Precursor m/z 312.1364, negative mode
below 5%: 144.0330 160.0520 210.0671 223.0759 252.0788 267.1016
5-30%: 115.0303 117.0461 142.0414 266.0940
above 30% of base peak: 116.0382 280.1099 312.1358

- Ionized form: [M-H]-
- What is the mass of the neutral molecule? 313.1426
- Proposed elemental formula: C17H19N3O3
- Label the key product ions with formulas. 280.1099 C16H14N3O2-, 266.0940 C15H12N3O2-, 144.0330 C8H4N2O-, 142.0414 C8H4N3-, 117.0461 C7H5N2-, 116.0382 C7H4N2-, 115.0303 C7H3N2-
- Count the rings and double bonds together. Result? 10
- Which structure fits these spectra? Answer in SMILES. O(C)CC(NC(=O)c1ccc2[nH]cnc2c1)c1ccc(CC)o1
- Which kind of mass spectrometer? Bruker timsTOF Pro 2
- Energy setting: stepped 20/40/60 eV
- CCS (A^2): 185.5
